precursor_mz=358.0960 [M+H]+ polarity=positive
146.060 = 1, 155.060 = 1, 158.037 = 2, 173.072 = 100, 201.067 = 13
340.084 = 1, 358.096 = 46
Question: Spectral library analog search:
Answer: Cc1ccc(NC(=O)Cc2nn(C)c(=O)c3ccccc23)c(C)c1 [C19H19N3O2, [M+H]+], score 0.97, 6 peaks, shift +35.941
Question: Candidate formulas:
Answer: C18H16ClN3O3 (+2.0 ppm), C17H21Cl2NO3 (-3.2 ppm), C16H20FNO3S2 (+5.2 ppm), C19H11N5O3 (+7.1 ppm), C22H16NO2P (-8.8 ppm); 102 CHNOPSFCl formulas within 10 ppm
Question: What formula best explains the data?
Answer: C18H16ClN3O3
Question: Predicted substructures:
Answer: amide; methoxy; benzene ring; aryl chloride
Question: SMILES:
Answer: COc1cc(NC(=O)Cc2nn(C)c(=O)c3ccccc23)ccc1Cl
Question: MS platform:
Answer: Bruker timsTOF Pro 2
Question: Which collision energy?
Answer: 20 eV
Question: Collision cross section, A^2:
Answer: 186.3
